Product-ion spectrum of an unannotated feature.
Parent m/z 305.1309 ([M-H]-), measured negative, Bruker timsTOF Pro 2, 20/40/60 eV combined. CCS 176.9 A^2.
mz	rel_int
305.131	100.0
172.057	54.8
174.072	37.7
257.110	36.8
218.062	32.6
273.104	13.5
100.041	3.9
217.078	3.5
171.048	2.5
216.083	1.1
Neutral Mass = 306.1380
Formula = C16H19FN2O3
Smiles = Cn1c(C(=O)NC(C)(CO)CO)ccc1-c1ccc(F)cc1
